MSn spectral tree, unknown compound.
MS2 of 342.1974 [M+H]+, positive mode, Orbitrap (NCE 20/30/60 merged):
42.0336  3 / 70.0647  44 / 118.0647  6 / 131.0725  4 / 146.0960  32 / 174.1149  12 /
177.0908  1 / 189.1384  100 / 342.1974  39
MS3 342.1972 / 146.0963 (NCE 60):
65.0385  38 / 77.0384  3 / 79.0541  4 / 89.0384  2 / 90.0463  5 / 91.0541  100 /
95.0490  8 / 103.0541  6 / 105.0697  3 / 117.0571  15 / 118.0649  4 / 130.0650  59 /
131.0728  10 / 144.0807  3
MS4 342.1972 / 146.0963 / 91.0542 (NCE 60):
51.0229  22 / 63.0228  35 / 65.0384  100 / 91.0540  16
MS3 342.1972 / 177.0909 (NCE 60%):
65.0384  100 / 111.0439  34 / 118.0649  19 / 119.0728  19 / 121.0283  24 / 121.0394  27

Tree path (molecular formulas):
C20H25FN3O+, minus C10H13FN2O gives C10H12N+, minus C3H5N gives C7H7+
Q: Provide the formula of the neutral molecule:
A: C20H24FN3O
Q: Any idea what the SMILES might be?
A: c1(F)ccc(NC(=O)CCN2CCN(c3ccccc3C)CC2)cc1
